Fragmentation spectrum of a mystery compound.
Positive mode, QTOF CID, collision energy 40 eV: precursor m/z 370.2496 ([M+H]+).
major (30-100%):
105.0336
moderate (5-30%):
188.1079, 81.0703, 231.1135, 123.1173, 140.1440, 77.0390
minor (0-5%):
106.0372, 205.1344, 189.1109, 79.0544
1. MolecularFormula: C22H31N3O2
2. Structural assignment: O=C(NC1CCN(C(=O)c2ccccc2)CC1)NC1CC1C1CCCCC1
